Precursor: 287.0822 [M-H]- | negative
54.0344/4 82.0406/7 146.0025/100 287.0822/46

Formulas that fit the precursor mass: C10H16N4O4S (+0.9 ppm), C18H12N2O2 (-1.4 ppm), C11H12N8S (-3.8 ppm); 25 CHNOPSFCl formulas within 5 ppm. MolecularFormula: C10H16N4O4S. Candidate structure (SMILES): Cn1nncc1S(=O)(=O)N1CCC(C)(C)C1C(=O)O. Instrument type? Orbitrap ID-X. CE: NCE 20%.
